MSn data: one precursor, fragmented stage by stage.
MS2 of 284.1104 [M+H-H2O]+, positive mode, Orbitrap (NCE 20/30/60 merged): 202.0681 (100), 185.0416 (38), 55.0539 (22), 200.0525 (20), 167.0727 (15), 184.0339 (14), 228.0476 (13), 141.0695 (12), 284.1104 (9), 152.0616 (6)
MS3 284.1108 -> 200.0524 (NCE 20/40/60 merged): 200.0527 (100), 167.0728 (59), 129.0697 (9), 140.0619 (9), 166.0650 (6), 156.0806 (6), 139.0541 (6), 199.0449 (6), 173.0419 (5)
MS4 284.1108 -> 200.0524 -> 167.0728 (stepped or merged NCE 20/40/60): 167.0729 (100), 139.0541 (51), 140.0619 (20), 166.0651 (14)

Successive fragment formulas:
C17H18NOS+ -(C5H8O)-> C12H10NS+ -(HS)-> C12H9N+
What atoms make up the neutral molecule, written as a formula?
C17H19NO2S
Structure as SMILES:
O=C(CC1CC1)NCC(O)c1ccc(-c2cccs2)cc1
